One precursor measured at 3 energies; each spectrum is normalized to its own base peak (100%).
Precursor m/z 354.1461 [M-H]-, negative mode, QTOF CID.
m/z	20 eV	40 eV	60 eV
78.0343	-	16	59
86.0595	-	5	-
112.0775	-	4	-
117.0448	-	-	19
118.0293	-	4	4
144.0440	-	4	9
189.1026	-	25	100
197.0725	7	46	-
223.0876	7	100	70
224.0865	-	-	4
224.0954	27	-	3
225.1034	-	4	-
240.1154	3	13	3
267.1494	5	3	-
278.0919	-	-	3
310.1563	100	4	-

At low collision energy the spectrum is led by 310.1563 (C18H20N3O2-); at high energy, 189.1026 (C11H13N2O-) takes over.
Formula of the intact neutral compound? C19H21N3O4. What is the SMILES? N(C(=O)c1ccncc1)c1ccc(C(C)NC(=O)C(C)(C)C(=O)O)cc1.
